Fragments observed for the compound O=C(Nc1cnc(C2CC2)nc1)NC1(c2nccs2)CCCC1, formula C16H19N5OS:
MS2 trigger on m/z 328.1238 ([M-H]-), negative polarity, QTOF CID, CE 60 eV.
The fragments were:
over 30%: 134.073 [C7H8N3-] / 107.062 [C6H7N2-]
5 to 30%: 133.065 / 106.054 [C6H6N2-]
